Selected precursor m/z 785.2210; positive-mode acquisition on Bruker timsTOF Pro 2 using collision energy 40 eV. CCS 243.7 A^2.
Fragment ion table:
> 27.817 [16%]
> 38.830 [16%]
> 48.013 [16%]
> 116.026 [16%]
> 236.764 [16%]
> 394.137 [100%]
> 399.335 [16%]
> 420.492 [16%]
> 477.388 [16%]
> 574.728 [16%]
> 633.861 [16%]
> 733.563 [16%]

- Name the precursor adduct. [2M+H]+
- What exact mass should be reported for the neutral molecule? 392.1074
- MolecularFormula: C18H21ClN4O2S
- Structure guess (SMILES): Cc1cc(NC(=O)N2CCC3CCC(C2)S3=O)nn1-c1cccc(Cl)c1
- Common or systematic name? N-[1-(3-chlorophenyl)-5-methyl-1H-pyrazol-3-yl]-9-oxo-9lambda4-thia-3-azabicyclo[4.2.1]nonane-3-carboxamide
